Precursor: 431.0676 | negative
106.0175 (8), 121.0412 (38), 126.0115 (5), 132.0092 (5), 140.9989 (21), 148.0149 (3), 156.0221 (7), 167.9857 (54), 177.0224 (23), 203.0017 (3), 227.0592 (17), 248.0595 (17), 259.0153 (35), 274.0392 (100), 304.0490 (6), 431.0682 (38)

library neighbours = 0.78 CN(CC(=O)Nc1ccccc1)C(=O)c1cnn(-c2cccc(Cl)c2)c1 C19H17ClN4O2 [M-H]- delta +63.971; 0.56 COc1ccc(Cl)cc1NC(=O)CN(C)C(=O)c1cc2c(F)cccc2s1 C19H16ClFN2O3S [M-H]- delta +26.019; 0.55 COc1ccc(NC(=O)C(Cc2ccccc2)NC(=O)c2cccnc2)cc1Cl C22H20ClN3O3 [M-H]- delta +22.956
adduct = [M-H]-
candidate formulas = C20H18Cl2N4O3 (-1.7 ppm), C15H14F6N2O6 (-1.7 ppm), C17H17ClN8S2 (+9.9 ppm); 332 CHNOPSFCl formulas within 10 ppm
formula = C20H18Cl2N4O3
rdbe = 13
smiles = COc1ccc(Cl)cc1NC(=O)CN(C)C(=O)c1cnn(-c2cccc(Cl)c2)c1
name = N-(5-chloro-2-methoxyphenyl)-2-{1-[1-(3-chlorophenyl)-1H-pyrazol-4-yl]-N-methylformamido}acetamide
instrument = Bruker timsTOF Pro 2
collision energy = stepped 20/40/60 eV
ccs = 199.2
